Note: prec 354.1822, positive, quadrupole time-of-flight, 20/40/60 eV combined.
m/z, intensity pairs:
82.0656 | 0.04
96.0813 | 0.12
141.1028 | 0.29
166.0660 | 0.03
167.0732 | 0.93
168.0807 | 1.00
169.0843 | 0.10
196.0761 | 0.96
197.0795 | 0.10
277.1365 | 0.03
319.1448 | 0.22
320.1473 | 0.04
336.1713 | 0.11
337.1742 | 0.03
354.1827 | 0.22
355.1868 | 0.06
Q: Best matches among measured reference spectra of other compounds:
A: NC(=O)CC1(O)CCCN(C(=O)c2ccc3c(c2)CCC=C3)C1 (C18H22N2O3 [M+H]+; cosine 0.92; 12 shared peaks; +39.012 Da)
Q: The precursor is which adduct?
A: [M+H]+
Q: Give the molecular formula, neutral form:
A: C20H23N3O3
Q: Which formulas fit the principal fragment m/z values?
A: 336.1713 C20H22N3O2+, 319.1448 C20H19N2O2+, 196.0761 C13H10NO+, 168.0807 C12H10N+, 167.0732 C12H9N+, 141.1028 C7H13N2O+, 96.0813 C6H10N+, 82.0656 C5H8N+
Q: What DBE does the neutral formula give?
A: 11
Q: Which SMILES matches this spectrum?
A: NC(=O)CC1(O)CCCN(C(=O)c2cccc(Nc3ccccc3)c2)C1
